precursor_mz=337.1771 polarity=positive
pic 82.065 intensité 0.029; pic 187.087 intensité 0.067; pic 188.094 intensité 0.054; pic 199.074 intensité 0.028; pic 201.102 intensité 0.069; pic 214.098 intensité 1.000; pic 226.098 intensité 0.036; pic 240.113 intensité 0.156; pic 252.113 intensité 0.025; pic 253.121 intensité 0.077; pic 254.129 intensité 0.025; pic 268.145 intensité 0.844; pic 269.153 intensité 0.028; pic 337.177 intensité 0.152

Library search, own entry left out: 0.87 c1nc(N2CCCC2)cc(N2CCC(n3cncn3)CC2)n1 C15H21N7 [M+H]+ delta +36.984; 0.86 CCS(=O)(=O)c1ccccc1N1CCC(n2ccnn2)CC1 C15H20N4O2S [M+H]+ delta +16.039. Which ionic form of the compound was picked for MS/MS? [M+H]+. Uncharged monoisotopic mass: 336.1699. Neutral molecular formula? C18H20N6O. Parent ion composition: C18H21N6O+. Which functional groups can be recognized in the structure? methoxy; benzene ring; piperidine. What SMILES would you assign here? c1(N2CCC(n3ccnn3)CC2)ccc(-c2ccccc2OC)nn1. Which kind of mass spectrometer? Orbitrap ID-X. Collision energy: 30% (normalized).
